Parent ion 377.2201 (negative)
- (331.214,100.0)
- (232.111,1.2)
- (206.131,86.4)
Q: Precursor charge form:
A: [M+HCOO]-
Q: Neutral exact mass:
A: 332.2212
Q: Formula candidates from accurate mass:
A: C18H28N4O2 (+2.0 ppm), C16H33N2O3P (-3.0 ppm), C13H29ClN8 (+4.6 ppm), C11H25FN10O (+6.7 ppm); 14 CHNOPSFCl formulas within 10 ppm
Q: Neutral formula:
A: C18H28N4O2
Q: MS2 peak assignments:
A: 331.214 C18H27N4O2-, 206.131 C11H16N3O-
Q: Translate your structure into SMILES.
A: C1CCCC(NC(=O)NCCNC(=O)c2ccc(C(C)N)cc2)C1
Q: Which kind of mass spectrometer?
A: Bruker timsTOF Pro 2
Q: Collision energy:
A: 20 eV
Q: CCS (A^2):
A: 203.9
